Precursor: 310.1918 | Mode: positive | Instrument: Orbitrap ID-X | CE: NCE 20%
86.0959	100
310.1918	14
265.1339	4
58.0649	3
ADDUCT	[M+H]+
FORMULA	C19H23N3O
PRECURSOR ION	C19H24N3O+
FRAGMENTS	265.1339 C17H17N2O+, 86.0959 C5H12N+, 58.0649 C3H8N+
DIAGNOSTIC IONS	58.0649 = dimethyliminium
SMILES	O(CCCN(C)C)c1nn(Cc2ccccc2)c2ccccc12
NAME	Benzydamine
